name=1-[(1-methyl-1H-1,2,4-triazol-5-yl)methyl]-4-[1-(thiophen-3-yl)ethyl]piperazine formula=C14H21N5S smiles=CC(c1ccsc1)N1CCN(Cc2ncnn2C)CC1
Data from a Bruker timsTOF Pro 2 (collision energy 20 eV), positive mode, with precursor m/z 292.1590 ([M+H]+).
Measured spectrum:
99.092   36 C5H11N2+
111.027   100 C6H7S+
182.141   93 C8H16N5+
209.112   8 C11H17N2S+
292.159   18 C14H22N5S+
CCS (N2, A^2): 163.5
